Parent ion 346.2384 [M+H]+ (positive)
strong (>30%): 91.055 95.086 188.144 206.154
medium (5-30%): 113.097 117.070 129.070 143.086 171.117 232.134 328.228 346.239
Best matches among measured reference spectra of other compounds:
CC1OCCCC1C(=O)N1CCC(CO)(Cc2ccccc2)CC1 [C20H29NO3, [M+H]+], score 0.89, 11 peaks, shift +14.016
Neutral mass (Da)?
345.2304
What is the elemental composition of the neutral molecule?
C21H31NO3
For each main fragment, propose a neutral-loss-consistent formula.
206.154 C13H20NO+, 188.144 C13H18N+, 129.070 C10H9+, 95.086 C7H11+, 91.055 C7H7+
Do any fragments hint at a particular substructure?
91.055 = benzyl/tropylium
Molecular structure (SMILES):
C1CN(C(=O)C2CCCOC2CC)CCC1(CO)Cc1ccccc1
Can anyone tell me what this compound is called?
[4-benzyl-1-(2-ethyloxane-3-carbonyl)piperidin-4-yl]methanol
MS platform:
Bruker timsTOF Pro 2
Collision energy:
40 eV
CCS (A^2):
181.7
